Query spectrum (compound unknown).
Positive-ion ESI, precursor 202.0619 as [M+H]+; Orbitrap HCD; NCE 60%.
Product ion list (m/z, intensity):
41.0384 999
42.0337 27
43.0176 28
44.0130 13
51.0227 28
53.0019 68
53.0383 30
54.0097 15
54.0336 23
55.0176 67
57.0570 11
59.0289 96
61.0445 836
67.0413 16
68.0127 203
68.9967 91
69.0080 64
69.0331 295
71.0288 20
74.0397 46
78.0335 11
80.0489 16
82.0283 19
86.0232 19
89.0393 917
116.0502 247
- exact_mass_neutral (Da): 201.0550
- formula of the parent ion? C7H9FN3O3+
- Assigned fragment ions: 89.0393 C4H6FO+, 69.0331 C4H5O+, 61.0445 C3H6F+, 59.0289 C3H4F+, 41.0384 C3H5+
- Fragment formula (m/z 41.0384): C3H5+
- What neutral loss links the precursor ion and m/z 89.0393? C3H3N3O2
- Molecular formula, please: C7H8FN3O3
- How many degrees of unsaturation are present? 5
- Functional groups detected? carboxylic acid
- SMILES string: O=C(O)c1cn(C2COCC2F)nn1
